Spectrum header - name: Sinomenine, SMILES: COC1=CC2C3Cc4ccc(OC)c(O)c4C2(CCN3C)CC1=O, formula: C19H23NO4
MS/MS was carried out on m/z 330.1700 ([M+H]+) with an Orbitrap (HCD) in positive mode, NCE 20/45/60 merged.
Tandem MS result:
MAJOR (> 30 %): 330.170 44.050 58.065 181.065 207.044 153.070 239.071 223.076
